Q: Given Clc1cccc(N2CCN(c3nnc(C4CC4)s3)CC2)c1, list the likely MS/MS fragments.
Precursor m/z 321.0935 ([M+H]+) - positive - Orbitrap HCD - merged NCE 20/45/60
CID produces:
S above 30% of base peak | 168.0589 [C7H10N3S+], 321.0933 [C15H18ClN4S+]
M 5-30% | 118.0650 [C8H8N+], 119.0728 [C8H9N+], 125.0167 [C5H5N2S+], 154.0417 [C8H9ClN+]
W below 5% | 56.0494 [C3H6N+], 67.0415 [C4H5N+], 74.0057, 84.9854 [C2HN2S+], 102.0245, 138.0104 [C7H5ClN+], 139.0182 [C7H6ClN+], 180.0574 [C10H11ClN+], 194.0748 [C9H12N3S+], 221.0715
